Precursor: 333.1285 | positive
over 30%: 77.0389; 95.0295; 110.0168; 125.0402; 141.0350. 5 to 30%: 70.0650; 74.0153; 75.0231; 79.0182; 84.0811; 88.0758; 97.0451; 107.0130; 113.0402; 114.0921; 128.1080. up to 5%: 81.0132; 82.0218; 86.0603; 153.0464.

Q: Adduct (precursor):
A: [M+H]+
Q: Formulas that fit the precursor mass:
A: C14H21FN2O4S (+1.9 ppm), C13H23ClF2O5 (+3.1 ppm), C11H25O9P (-7.2 ppm), C14H22ClFN4S (-7.7 ppm); 73 CHNOPSFCl formulas within 10 ppm
Q: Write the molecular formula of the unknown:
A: C14H21FN2O4S
Q: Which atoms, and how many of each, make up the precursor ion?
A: C14H22FN2O4S+
Q: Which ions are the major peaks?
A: 125.0402 C7H6FO+, 114.0921 C6H12NO+, 110.0168 C6H3FO+, 95.0295 C6H4F+, 77.0389 C6H5+
Q: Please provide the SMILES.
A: N1(C(C)CNS(=O)(=O)c2ccc(OC)c(F)c2)CCOCC1
Q: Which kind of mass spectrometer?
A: Bruker timsTOF Pro 2
Q: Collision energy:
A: 60 eV
Q: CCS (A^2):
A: 173.1
